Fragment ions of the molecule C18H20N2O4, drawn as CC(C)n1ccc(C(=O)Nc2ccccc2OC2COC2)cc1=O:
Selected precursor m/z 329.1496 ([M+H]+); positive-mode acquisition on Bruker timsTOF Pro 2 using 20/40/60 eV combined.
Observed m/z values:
high, above 30% of base peak at m/z 329.1504 [C18H21N2O4+] 122.0242 [C6H4NO2+] 94.0291 [C5H4NO+] 164.0713 [C9H10NO2+].
mid, 5-30% at m/z 148.0761 [C9H10NO+] 287.1031 [C15H15N2O4+] 66.0342 [C4H4N+] 120.0814 [C8H10N+] 134.0603 [C8H8NO+] 120.0449 [C7H6NO+] 213.0661 [C12H9N2O2+] 269.0927 [C15H13N2O3+].
